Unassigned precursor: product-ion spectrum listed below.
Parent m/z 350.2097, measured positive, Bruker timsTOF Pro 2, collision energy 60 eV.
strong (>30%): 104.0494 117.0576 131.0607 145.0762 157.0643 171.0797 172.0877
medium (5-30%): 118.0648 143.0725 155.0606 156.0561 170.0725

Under [M+H]+, neutral M equals 350.2097 - 1.0073 = 349.2024 Da.
Formula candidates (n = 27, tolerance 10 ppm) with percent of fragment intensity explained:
C16H24FN7O -0.6 ppm, 100%
C18H28ClN5 -2.6 ppm, 91%
C19H23N7 +2.7 ppm, 100%
C16H27N7S -7.0 ppm, 100%
Result: C19H23N7 (+2.7 ppm, RDBE 12). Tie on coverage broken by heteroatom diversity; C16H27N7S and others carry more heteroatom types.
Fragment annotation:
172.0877 C10H10N3+, loss of C9H14N4
171.0797 C10H9N3+, loss of C9H15N4
170.0725 C10H8N3+, loss of C9H16N4
157.0643 C9H7N3+, loss of C10H17N4
155.0606 C10H7N2+, loss of C9H17N5
145.0762 C9H9N2+, loss of C10H15N5
131.0607 C8H7N2+, loss of C11H17N5
Candidate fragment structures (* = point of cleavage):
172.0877 *Cc1cn(C)nc1-c1ccncc1
171.0797 *Cc1cn(C)nc1-c1ccncc1
170.0725 *Cc1cn(C)nc1-c1ccncc1
157.0643 *c1cn(C)nc1-c1ccncc1
On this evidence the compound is N-{[1-methyl-3-(pyridin-4-yl)-1H-pyrazol-4-yl]methyl}-1-(pyridazin-3-yl)piperidin-3-amine (C19H23N7), SMILES c1(CNC2CCCN(c3cccnn3)C2)cn(C)nc1-c1ccncc1.
